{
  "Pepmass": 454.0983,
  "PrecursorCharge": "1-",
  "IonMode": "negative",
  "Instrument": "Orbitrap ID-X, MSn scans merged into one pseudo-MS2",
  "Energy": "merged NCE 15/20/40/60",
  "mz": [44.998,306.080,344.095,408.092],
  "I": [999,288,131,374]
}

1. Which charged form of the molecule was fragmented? [M+HCOO]-
2. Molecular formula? C19H18ClF2N3O3
3. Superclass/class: Quinoline carboxylic acids
4. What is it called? Sitafloxacin
5. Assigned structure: NC1CN(c2c(F)cc3c(=O)c(C(=O)O)cn(C4CC4F)c3c2Cl)CC12CC2
